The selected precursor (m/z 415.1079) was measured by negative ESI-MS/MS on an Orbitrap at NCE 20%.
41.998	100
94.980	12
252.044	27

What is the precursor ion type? [M-H]-. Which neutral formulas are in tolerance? C11H21F5N4O5S (-0.3 ppm), C19H20N4O5S (-0.6 ppm), C12H23ClF2N8S2 (+1.9 ppm), C10H25ClF3N6O2PS (+3.3 ppm), C19H17FN4O6 (+4.7 ppm); 112 CHNOPSFCl formulas within 5 ppm. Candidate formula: C19H20N4O5S. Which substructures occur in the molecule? amide, methoxy, sulfonamide, benzene ring. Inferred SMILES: COc1ccccc1CNC(=O)c1nnc(-c2ccc(S(=O)(=O)N(C)C)cc2)o1. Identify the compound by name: 5-[4-(DIMETHYLSULFAMOYL)PHENYL]-N-[(2-METHOXYPHENYL)METHYL]-1,3,4-OXADIAZOLE-2-CARBOXAMIDE.
